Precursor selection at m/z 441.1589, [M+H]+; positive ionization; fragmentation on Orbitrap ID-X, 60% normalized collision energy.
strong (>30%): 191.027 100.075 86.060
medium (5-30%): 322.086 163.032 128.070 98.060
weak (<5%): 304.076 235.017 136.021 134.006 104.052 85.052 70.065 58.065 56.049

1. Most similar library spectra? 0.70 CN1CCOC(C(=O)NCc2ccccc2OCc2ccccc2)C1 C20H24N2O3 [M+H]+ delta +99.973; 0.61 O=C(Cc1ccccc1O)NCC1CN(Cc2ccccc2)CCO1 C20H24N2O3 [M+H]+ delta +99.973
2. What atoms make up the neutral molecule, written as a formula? C22H24N4O4S
3. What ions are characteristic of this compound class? 100.075 = methylene-morpholinium
4. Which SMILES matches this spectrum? COc1ccc(C)cc1NC(=O)Cn1nc(C(=O)N2CCOCC2)cc1-c1cccs1
